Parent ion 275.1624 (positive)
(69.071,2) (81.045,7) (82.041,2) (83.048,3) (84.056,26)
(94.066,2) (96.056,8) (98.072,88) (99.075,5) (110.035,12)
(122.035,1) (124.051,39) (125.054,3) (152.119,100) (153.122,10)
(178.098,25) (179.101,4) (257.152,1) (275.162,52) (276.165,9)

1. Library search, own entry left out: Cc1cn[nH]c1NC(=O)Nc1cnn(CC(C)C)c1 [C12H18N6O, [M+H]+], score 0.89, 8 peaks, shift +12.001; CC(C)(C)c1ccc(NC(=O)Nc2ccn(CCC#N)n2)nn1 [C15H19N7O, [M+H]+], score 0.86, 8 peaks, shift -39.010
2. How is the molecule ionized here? [M+H]+
3. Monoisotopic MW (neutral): 274.1542
4. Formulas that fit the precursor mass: C12H22F4O2 (-1.7 ppm), C13H18N6O (+3.3 ppm), C12H23ClN4O (-3.3 ppm), C15H24F2S (-5.7 ppm); 14 CHNOPSFCl formulas within 10 ppm
5. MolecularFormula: C13H18N6O
6. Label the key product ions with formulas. 178.098 C9H12N3O+, 152.119 C8H14N3+, 124.051 C5H6N3O+, 98.072 C4H8N3+, 84.056 C3H6N3+
7. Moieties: urea; pyrazole
8. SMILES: Cn1ccc(NC(=O)Nc2cc(C3CCCC3)[nH]n2)n1
9. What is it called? 1-(5-cyclopentyl-1H-pyrazol-3-yl)-3-(1-methyl-1H-pyrazol-3-yl)urea
10. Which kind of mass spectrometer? Bruker timsTOF Pro 2
11. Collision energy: stepped 20/40/60 eV
12. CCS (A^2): 167.8
